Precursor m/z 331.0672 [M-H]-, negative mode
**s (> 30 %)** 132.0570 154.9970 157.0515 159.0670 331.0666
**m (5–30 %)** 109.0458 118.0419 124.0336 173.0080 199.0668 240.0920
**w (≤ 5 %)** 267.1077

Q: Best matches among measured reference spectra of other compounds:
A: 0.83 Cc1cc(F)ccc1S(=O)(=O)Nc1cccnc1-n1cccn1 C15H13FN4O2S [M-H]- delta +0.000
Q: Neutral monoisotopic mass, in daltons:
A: 332.0743
Q: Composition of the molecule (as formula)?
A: C15H13FN4O2S
Q: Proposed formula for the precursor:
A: C15H12FN4O2S-
Q: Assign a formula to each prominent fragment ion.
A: 159.0670 C8H7N4-, 157.0515 C8H5N4-, 154.9970 C7H4FOS-
Q: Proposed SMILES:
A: Cc1ccc(F)cc1S(=O)(=O)Nc1cccnc1-n1cccn1
Q: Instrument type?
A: Bruker timsTOF Pro 2
Q: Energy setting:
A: 40 eV
Q: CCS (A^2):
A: 168.5
